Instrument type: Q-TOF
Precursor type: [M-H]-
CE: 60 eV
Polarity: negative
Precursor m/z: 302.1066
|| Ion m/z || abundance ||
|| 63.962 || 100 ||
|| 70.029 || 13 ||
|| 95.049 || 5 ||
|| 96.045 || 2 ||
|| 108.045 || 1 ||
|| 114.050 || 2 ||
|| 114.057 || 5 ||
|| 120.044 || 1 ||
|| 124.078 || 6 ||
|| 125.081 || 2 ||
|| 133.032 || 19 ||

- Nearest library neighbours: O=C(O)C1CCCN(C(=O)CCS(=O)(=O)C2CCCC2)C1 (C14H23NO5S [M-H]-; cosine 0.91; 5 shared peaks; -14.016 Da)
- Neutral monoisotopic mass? 303.1140
- Formula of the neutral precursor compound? C13H21NO5S
- Product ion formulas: 133.032 C5H9O2S-, 124.078 C7H10NO-, 114.057 C5H8NO2-, 70.029 C3H4NO-, 63.962 O2S-
- Neutral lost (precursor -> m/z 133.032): C8H11NO3
- Canonical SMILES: O=C(O)C1CCN(C(=O)CCS(=O)(=O)C2CCCC2)C1
